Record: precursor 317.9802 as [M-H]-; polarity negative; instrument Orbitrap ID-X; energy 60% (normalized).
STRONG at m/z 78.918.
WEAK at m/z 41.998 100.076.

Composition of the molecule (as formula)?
C11H14BrNO3S
Give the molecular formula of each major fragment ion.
78.918 Br-, 41.998 CNO-
SMILES:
CCCCC(=O)NS(=O)(=O)c1ccccc1Br
